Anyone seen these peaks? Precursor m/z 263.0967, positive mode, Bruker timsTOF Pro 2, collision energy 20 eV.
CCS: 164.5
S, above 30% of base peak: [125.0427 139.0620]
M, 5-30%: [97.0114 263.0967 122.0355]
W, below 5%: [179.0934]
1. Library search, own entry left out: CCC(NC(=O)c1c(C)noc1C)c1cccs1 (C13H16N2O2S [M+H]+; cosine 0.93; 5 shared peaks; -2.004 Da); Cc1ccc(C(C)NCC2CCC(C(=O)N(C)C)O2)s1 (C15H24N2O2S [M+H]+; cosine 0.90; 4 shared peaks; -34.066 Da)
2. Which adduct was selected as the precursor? [M+H]+
3. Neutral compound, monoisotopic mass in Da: 262.0888
4. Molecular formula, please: C12H14N4OS
5. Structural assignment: CCC(NC(=O)c1cncnc1N)c1cccs1
